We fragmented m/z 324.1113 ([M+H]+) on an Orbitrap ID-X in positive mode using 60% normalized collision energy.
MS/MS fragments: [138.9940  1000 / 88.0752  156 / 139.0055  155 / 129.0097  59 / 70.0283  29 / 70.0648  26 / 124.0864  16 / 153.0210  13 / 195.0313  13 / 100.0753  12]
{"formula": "C15H18ClN3O3", "smiles": "CC(CC(=O)N1CCOCC1)=NNC(=O)c1ccc(Cl)cc1"}
